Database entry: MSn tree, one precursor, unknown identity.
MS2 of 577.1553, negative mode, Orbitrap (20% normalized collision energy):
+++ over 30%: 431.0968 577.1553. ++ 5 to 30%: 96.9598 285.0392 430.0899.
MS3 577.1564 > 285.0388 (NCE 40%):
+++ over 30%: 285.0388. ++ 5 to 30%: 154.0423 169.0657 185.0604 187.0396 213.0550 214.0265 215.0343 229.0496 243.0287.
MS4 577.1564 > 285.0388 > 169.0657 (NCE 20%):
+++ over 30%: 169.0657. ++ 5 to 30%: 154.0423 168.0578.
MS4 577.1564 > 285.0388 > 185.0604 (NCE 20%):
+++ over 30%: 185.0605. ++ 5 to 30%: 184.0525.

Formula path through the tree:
C27H29O14- -(C12H20O8)-> C15H9O6-
Adduct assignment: [M-H]-. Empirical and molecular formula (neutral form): C27H30O14. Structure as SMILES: CC1OC(Oc2cc(O)c3c(=O)c(OC4OC(C)C(O)C(O)C4O)c(-c4ccc(O)cc4)oc3c2)C(O)C(O)C1O. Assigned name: Kaempferitrin.
